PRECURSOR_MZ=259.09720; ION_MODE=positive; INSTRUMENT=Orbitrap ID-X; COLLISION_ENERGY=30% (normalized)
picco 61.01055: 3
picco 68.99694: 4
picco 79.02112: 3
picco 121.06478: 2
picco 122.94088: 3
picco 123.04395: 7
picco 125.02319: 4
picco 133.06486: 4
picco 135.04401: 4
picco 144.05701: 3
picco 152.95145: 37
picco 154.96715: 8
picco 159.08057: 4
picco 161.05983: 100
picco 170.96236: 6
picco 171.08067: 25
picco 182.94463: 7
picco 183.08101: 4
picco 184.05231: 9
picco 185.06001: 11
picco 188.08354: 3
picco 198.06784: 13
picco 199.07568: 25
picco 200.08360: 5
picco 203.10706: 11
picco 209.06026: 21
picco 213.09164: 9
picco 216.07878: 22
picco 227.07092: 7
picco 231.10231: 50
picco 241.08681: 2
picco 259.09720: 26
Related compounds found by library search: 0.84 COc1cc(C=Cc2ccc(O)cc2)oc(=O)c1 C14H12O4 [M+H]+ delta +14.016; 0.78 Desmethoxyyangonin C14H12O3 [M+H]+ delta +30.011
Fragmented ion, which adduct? [M+H]+
Molecular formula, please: C15H14O4
Ring/double-bond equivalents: 9
What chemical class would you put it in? Phenylpropanoids and polyketides > Kavalactones
Anyone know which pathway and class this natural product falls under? Shikimates and Phenylpropanoids / Styrylpyrones
Predicted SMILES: COc1ccc(C=Cc2cc(OC)cc(=O)o2)cc1
What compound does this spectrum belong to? Yangonin
Q: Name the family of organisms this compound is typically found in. Piperaceae
